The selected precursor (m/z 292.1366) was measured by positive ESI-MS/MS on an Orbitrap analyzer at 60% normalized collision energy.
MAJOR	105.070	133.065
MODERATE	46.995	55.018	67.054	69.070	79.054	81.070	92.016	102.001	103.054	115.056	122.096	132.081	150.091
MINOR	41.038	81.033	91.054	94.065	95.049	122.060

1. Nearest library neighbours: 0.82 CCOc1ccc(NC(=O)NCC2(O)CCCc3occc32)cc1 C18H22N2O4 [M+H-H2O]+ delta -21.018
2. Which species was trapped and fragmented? [M+H-H2O]+
3. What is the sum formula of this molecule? C16H23NO3S
4. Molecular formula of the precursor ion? C16H22NO2S+
5. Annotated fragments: 150.091 C9H12NO+; 133.065 C9H9O+; 105.070 C8H9+; 69.070 C5H9+; 67.054 C5H7+
6. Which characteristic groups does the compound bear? amide, alcohol, thioether, furan
7. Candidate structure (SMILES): O=C(CSC1CCCC1)NCC1(O)CCCc2occc21
